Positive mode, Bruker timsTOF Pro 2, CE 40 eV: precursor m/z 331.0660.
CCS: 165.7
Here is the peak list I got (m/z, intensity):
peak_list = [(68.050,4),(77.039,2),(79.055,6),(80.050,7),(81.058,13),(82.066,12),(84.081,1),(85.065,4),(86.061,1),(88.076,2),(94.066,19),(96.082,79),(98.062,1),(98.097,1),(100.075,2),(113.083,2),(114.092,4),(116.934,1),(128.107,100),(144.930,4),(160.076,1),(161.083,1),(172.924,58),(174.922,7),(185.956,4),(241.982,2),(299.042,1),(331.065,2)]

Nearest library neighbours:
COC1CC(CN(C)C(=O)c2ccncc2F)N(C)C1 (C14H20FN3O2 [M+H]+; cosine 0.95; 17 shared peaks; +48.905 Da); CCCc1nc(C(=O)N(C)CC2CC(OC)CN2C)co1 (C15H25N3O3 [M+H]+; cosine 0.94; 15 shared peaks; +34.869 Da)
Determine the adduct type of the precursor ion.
[M+H]+
Which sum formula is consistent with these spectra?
C13H19BrN2O3
For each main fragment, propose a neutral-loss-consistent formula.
172.924 C5H2BrO2+; 128.107 C7H14NO+; 96.082 C6H10N+; 94.066 C6H8N+; 82.066 C5H8N+; 81.058 C5H7N+; 80.050 C5H6N+; 79.055 C6H7+
Rings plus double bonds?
5
Write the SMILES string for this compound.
COC1CC(CN(C)C(=O)c2coc(Br)c2)N(C)C1
Structure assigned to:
5-bromo-N-{[(2S,4S)-4-methoxy-1-methylpyrrolidin-2-yl]methyl}-N-methylfuran-3-carboxamide
